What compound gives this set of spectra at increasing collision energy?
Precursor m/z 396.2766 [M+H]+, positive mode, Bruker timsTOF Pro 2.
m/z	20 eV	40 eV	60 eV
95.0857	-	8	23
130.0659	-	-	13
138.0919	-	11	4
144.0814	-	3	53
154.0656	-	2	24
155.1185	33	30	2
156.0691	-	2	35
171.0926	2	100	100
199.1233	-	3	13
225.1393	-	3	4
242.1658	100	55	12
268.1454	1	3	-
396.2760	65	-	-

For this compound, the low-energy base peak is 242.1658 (C15H20N3+) and the high-energy base peak is 171.0926 (C11H11N2+).
{"fragments": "242.1658 C15H20N3+; 199.1233 C13H15N2+; 171.0926 C11H11N2+; 156.0691 C10H8N2+; 155.1185 C8H15N2O+; 154.0656 C11H8N+; 138.0919 C8H12NO+; 130.0659 C9H8N+", "formula": "C23H33N5O", "smiles": "CC1(C)Cc2c(cnn2-c2ccccc2)CN(C(=O)NCCC2CCC(N)C2)C1", "name": "N-[2-(3-aminocyclopentyl)ethyl]-7,7-dimethyl-1-phenyl-1H,4H,5H,6H,7H,8H-pyrazolo[4,3-c]azepine-5-carboxamide"}
